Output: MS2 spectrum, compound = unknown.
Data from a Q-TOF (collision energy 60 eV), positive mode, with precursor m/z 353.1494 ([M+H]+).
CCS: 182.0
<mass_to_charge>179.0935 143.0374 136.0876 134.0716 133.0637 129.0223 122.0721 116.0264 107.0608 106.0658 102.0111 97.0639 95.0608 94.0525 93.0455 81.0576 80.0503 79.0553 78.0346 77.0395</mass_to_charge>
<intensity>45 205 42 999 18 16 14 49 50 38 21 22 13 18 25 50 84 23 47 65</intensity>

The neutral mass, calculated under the [M+H]+ assumption, is 353.1494 - 1.0073 = 352.1421 Da.
A 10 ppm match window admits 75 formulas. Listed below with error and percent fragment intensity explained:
C20H20N2O4 -0.5 ppm, 100%
C10H18F2N8O4 +0.6 ppm, 100%
C15H21ClN6O2 +1.9 ppm, 100%
No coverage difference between C15H21ClN6O2 and C20H20N2O4 was observed; formula = C15H21ClN6O2 (+1.9 ppm, RDBE 8).
So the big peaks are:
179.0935 C8H11N4O+, loss of C7H11ClN2O
143.0374 C6H8ClN2+, loss of C9H14N4O2
136.0876 C7H10N3+, loss of C8H12ClN3O2
134.0716 C7H8N3+, loss of C8H14ClN3O2
107.0608 C6H7N2+, loss of C9H15ClN4O2
81.0576 C5H7N+, loss of C10H15ClN5O2
80.0503 C5H6N+, loss of C10H16ClN5O2
78.0346 C5H4N+, loss of C10H18ClN5O2
ID: c12nc(COC)nn1CC(NC(=O)Cn1nc(C)c(Cl)c1C)CC2  FORMULA: C15H21ClN6O2
